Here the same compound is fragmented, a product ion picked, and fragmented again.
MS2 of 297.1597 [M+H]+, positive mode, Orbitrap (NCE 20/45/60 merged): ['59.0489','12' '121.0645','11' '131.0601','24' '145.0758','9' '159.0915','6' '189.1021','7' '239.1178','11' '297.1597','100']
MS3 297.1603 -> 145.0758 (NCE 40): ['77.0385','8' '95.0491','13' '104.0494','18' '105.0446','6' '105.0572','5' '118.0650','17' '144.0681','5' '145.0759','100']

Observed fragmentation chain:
C18H21N2O2+ -(C9H12O2)-> C9H9N2+
What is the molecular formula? C18H20N2O2
Please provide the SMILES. C(c1ccc(OC)cc1)c1nc2ccccc2n1CCOC
